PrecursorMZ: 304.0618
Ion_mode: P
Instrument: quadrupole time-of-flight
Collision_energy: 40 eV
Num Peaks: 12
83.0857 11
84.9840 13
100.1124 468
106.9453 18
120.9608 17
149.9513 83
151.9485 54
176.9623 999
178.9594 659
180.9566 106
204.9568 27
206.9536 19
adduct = [M+H]+
neutral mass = 303.0541
formula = C12H15Cl2N3O2
rdbe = 6
name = 2-[2-(azepan-1-yl)-2-oxoethyl]-4,5-dichloro-2,3-dihydropyridazin-3-one
smiles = O=C(Cn1ncc(Cl)c(Cl)c1=O)N1CCCCCC1
